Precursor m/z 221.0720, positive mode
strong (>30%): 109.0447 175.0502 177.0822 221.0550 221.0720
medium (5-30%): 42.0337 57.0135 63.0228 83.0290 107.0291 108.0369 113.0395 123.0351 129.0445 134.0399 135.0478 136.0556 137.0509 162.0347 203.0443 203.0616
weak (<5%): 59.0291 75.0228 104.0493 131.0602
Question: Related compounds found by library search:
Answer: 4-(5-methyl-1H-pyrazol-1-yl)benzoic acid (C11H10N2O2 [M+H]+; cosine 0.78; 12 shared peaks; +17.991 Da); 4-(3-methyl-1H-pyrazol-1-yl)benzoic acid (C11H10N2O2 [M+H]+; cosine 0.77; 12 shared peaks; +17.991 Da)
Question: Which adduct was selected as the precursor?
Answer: [M+H]+
Question: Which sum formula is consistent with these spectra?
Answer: C11H9FN2O2
Question: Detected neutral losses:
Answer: H2O (water) to 203.0616; CO2 (carbon dioxide) to 177.0822
Question: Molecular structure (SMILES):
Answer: Cc1nn(-c2ccc(F)cc2)cc1C(=O)O
Question: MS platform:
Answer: Orbitrap ID-X, MSn scans merged into one pseudo-MS2
Question: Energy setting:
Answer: NCE 20/40/45/60 merged
